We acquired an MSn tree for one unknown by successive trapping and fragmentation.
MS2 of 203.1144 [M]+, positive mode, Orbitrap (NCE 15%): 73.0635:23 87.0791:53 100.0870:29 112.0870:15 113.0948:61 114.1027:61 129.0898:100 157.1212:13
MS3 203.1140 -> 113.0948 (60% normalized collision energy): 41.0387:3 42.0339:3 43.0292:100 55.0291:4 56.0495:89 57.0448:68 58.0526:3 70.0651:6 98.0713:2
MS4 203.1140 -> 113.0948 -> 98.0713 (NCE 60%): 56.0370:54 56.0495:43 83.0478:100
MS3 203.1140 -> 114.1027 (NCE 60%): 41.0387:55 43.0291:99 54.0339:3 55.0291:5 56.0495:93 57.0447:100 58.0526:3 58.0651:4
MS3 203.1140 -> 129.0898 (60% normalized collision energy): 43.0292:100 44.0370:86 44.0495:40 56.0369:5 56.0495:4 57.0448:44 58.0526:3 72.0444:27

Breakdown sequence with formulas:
C7H15N4O3+ -(C2H4NO3)-> C5H11N3+ -(CH3)-> C4H8N3+
C7H15N4O3+ -(C2H3NO3)-> C5H12N3+
C7H15N4O3+ -(C2H4NO2)-> C5H11N3O+
formula	C7H15N4O3+
smiles	CN=C(NCC1CCOC1)N[N+](=O)O
name	(+)-Dinotefuran
